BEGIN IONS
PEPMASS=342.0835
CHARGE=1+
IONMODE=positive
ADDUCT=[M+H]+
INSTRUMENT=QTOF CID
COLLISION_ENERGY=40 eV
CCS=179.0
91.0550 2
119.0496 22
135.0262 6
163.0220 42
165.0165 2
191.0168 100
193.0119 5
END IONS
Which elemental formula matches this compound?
C15H19NO4S2
Q: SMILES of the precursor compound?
Cc1ccc(-c2ccc(C(=O)NCC(C)(C)S(C)(=O)=O)s2)o1
